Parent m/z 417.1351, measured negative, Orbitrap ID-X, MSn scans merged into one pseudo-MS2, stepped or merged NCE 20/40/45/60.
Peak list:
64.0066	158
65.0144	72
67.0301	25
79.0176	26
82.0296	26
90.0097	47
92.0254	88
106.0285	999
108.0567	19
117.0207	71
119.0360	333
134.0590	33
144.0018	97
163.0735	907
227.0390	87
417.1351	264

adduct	[M-H]-
formula	C18H20ClFN8O
smiles	CCn1nnc2c(N3CCN(CC(=O)Nc4ccc(F)c(Cl)c4)CC3)ncnc21
